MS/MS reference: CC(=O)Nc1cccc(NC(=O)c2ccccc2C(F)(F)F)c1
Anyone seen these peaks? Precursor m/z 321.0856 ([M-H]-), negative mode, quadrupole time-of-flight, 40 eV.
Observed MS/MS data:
133.0405	49
145.0269	100
175.0514	47
239.0631	5
281.0731	3
